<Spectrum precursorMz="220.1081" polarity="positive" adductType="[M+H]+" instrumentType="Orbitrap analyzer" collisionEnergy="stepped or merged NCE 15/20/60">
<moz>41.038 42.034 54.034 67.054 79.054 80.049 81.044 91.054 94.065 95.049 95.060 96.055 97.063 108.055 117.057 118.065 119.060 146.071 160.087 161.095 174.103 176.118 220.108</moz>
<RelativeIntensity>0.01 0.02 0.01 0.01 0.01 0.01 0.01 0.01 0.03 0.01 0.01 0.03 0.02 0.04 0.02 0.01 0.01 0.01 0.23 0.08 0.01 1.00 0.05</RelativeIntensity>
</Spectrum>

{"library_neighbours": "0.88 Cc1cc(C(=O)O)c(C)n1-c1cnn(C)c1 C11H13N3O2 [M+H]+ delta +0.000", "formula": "C11H13N3O2", "smiles": "Cc1cc(C(=O)O)c(C)n1-c1ccn(C)n1"}
